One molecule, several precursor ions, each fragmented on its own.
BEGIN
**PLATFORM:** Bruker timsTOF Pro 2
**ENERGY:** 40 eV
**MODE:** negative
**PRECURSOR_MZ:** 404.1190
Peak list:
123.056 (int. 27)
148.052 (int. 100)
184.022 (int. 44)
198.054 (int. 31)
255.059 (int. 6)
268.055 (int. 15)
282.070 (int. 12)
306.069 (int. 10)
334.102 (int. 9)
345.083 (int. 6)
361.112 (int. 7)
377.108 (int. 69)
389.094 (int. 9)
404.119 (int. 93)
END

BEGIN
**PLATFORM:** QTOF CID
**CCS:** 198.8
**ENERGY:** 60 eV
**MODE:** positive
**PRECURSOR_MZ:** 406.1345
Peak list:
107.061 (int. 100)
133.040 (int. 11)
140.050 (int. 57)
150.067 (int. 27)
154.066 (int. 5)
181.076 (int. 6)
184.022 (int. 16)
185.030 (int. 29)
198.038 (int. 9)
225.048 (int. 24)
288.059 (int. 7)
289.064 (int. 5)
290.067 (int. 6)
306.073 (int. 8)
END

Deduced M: 405.1263 from 404.1190 as [M-H]-, 405.1272 from 406.1345 as [M+H]+.
Formula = C21H19N5O2S
Fragments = from the [M-H]- precursor, 377.108 C20H17N4O2S-, 282.070 C15H12N3OS-, 268.055 C14H10N3OS-, 148.052 C7H6N3O-, 123.056 C6H7N2O-
Smiles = COCc1nc(N2Cc3nc(C)nc(O)c3C2)c2c(-c3ccccc3)csc2n1
